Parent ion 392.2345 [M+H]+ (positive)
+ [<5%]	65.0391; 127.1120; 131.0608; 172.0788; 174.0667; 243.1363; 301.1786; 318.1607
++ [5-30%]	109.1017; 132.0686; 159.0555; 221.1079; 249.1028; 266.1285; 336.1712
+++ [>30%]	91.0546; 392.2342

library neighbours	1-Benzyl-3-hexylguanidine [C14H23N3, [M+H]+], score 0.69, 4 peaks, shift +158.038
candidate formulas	C21H30FN3O3 (+0.3 ppm), C11H28F3N9O3 (+1.3 ppm), C18H31F2N3O4 (-2.7 ppm), C24H29N3O2 (+3.2 ppm), C21H30F5N (-6.7 ppm); 44 CHNOPSFCl formulas within 10 ppm
formula	C24H29N3O2
precursor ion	C24H30N3O2+
name	2-{[benzyl(2,2,5,5-tetramethyloxolan-3-yl)amino]methyl}-4H-pyrido[1,2-a]pyrimidin-4-one
smiles	CC1(C)CC(N(Cc2ccccc2)Cc2cc(=O)n3ccccc3n2)C(C)(C)O1
instrument	Bruker timsTOF Pro 2
collision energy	20/40/60 eV combined
ccs	194.7
